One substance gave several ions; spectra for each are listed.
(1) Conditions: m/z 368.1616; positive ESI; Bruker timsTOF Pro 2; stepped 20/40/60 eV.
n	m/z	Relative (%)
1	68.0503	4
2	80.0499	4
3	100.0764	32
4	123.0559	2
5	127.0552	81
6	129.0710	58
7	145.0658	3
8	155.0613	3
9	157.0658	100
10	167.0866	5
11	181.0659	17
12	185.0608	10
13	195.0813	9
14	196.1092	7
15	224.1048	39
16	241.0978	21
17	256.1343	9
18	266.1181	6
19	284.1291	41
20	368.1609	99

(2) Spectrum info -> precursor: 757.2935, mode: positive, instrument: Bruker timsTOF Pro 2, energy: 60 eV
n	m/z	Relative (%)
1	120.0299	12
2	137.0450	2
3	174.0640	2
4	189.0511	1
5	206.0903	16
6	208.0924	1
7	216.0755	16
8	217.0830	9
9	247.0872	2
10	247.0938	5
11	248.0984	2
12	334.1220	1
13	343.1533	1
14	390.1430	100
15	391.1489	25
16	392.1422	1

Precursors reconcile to 367.1543 from 368.1616 as [M+H]+, 367.1521 from 757.2935 as [2M+Na]+.
{"formula": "C20H21N3O4", "fragments": "from the [2M+Na]+ precursor, 390.1430 C20H21N3NaO4+, 216.0755 C9H11N3NaO2+, 206.0903 C8H13N3NaO2+", "smiles": "c1(C)nnc(C2CC(OC)CN2C(=O)COc2ccc3ccccc3c2)o1"}
